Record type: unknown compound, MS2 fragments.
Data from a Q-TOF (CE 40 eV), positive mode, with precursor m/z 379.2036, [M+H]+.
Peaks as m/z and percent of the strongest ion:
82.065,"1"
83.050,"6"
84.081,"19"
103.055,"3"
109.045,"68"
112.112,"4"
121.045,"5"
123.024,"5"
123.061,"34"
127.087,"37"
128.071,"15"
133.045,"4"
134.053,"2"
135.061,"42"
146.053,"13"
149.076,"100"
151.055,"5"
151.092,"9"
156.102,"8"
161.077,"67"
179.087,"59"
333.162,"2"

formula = C20H27FN2O4
smiles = CCOC(=O)N1CCC(NC(=O)C2(c3cccc(F)c3)CCOCC2)CC1
